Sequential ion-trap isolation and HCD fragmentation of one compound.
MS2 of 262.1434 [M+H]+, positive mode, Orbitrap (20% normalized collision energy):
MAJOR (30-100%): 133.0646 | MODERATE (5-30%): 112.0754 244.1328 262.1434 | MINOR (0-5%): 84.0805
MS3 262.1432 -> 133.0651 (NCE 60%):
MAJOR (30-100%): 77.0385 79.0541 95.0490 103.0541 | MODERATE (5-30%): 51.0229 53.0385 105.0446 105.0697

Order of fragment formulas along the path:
C15H20NO3+ -(C6H11NO2)-> C9H9O+
FORMULA	C15H19NO3
NAME	1-(3,5-dimethylbenzoyl)piperidine-3-carboxylic acid
SMILES	c1c(C)cc(C)cc1C(=O)N1CCCC(C(=O)O)C1
